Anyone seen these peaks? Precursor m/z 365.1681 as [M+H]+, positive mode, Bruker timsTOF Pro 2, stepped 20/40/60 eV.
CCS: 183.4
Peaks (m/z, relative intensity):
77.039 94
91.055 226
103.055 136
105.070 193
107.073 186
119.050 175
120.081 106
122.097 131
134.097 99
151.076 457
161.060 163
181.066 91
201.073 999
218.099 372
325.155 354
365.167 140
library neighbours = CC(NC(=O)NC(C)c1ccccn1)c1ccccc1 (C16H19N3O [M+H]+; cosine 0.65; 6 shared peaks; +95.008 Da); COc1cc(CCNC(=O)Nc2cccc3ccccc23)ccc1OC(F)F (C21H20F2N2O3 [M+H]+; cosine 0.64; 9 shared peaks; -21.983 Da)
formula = C19H22F2N2O3
precursor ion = C19H23F2N2O3+
diagnostic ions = 91.055 = benzyl/tropylium, 77.039 = phenyl
rdbe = 9
smiles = COc1cc(CCNC(=O)Nc2ccc(C)cc2C)ccc1OC(F)F
